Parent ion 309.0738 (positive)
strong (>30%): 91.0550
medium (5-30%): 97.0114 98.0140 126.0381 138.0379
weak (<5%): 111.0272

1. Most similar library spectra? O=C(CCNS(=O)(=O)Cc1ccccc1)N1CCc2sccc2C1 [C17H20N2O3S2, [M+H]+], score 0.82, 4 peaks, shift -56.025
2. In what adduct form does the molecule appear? [M+H]+
3. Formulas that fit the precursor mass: C12H21O3PS2 (-1.5 ppm), C14H16N2O2S2 (+3.9 ppm), C16H17ClO2S (+8.9 ppm); 78 CHNOPSFCl formulas within 10 ppm
4. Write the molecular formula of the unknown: C14H16N2O2S2
5. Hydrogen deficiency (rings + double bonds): 8
6. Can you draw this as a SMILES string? O=S(=O)(Cc1ccccc1)NCc1nc(C2CC2)cs1
7. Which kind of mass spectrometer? Bruker timsTOF Pro 2
8. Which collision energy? 40 eV
